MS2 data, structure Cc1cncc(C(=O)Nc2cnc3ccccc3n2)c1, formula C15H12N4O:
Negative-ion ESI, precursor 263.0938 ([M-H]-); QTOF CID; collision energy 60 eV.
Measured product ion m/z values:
(117.046,1.000) [C7H5N2-] (145.041,0.736) (92.050,0.519) [C6H6N-] (208.088,0.210) (218.076,0.138) (142.041,0.130) [C8H4N3-] (207.080,0.114) (234.066,0.097) [C14H8N3O-]
